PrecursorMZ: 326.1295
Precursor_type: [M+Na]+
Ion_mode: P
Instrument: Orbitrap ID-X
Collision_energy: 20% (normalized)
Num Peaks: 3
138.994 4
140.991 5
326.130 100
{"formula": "C16H21N3OS", "smiles": "CCc1cccc2sc(NCCCN3CCCC3=O)nc12"}
